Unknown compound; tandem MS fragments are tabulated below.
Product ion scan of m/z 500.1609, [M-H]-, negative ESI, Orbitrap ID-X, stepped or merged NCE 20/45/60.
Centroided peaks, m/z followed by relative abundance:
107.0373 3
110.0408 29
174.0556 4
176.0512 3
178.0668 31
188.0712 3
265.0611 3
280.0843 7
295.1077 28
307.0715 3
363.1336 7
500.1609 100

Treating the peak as [M-H]- leaves a neutral of 500.1609 + 1.0073 = 501.1682 Da.
Mass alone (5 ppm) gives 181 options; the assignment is C28H24FN3O5, error -3.6 ppm, RDBE 18.
Diagnostic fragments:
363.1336 C21H19N2O4-, loss of C7H4FNO
307.0715 C17H11N2O4-, loss of C11H12FNO
295.1077 C17H15N2O3-, loss of C11H8FNO2
280.0843 C16H12N2O3-, loss of C12H11FNO2
178.0668 C10H9FNO-, loss of C18H14N2O4
174.0556 C10H8NO2-, loss of C18H15FN2O3
110.0408 C6H5FN-, loss of C22H18N2O5
Interpreted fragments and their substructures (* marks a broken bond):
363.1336 *C1(C(=O)Nc2ccc(Oc3ccnc4cc(OC)c(OC)cc34)cc2)CC1
295.1077 *Nc1ccc(Oc2ccnc3cc(OC)c(OC)cc23)cc1
178.0668 *C1(C(=O)Nc2ccc(F)cc2)CC1
110.0408 *Nc1ccc(F)cc1
Record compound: Cabozantinib [C28H24FN3O5] COc1cc2nccc(Oc3ccc(NC(=O)C4(C(=O)Nc5ccc(F)cc5)CC4)cc3)c2cc1OC
Molecule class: Organooxygen compounds / Ethers
